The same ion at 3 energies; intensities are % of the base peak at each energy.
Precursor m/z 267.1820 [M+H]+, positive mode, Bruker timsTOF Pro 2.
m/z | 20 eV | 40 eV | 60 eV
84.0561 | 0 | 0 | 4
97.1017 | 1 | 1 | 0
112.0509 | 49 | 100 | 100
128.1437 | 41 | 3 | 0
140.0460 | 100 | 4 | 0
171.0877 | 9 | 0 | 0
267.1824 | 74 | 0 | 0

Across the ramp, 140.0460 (C5H6N3O2+) is the base peak at the low end and 112.0509 (C4H6N3O+) at the high end.
fragments: 140.0460 C5H6N3O2+, 128.1437 C8H18N+, 112.0509 C4H6N3O+
formula: C13H22N4O2
smiles: CN(CC1CCCCC1)C(=O)Cn1cnn(C)c1=O
